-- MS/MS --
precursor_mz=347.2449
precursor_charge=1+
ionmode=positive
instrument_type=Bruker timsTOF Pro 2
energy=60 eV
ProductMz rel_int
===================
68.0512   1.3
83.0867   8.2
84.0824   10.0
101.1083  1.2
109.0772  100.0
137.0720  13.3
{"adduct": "[M+H]+", "formula": "C19H30N4O2", "fragments": "137.0720 C7H9N2O+; 109.0772 C6H9N2+; 84.0824 C5H10N+", "diagnostic_ions": "84.0824 = tetrahydropyridinium (piperidine type)", "smiles": "Cc1n[nH]c(C)c1CC(=O)N1CCC(NC(=O)C2CCCCC2)CC1"}
